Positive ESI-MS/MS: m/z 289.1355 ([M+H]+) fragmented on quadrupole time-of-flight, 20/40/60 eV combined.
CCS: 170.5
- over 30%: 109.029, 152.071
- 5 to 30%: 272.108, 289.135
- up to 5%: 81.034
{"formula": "C16H17FN2O2", "fragments": "272.108 C16H15FNO2+, 152.071 C8H10NO2+, 109.029 C6H5O2+", "smiles": "Cc1ccoc1C(=O)N1CCNC(c2cccc(F)c2)C1"}
